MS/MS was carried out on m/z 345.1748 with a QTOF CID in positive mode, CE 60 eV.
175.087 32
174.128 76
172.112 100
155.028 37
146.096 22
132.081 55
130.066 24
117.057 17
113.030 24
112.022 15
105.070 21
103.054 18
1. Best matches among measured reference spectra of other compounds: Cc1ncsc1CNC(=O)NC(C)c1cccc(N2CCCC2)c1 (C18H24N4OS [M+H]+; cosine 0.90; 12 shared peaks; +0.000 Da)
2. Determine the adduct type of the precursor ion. [M+H]+
3. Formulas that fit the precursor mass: C18H24N4OS (+1.3 ppm), C23H21FN2 (-3.9 ppm), C20H22F2N2O (-7.3 ppm); 50 CHNOPSFCl formulas within 10 ppm
4. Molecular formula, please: C18H24N4OS
5. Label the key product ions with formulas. 175.087 C10H11N2O+, 174.128 C12H16N+, 172.112 C12H14N+, 155.028 C6H7N2OS+, 132.081 C9H10N+
6. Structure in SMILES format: N1(c2cccc(C(C)NC(=O)NCc3cnc(C)s3)c2)CCCC1
